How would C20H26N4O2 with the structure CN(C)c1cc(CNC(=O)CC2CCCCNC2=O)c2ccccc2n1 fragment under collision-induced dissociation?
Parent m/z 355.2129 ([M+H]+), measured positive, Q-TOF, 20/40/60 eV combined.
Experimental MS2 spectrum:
- MAJOR, >30%: 126.092 [C7H12NO+]	154.087 [C8H12NO2+]	202.134 [C12H16N3+]	355.213 [C20H27N4O2+]
- MODERATE, 5-30%: 173.107 [C11H13N2+]	185.107 [C12H13N2+]
- MINOR, <5%: 98.097 [C6H12N+]	115.056
CCS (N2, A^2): 187.9
